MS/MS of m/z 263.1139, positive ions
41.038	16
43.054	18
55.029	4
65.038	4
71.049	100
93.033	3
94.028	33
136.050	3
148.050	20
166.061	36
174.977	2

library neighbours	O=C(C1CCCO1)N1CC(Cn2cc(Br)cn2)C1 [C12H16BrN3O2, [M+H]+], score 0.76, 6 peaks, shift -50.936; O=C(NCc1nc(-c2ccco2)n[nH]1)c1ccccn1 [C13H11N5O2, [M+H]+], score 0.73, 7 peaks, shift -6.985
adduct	[M+H]+
formula	C12H14N4O3
precursor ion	C12H15N4O3+
smiles	O=C(NCc1nc(-c2ccco2)n[nH]1)C1CCCO1
instrument	Orbitrap ID-X
collision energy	NCE 60%
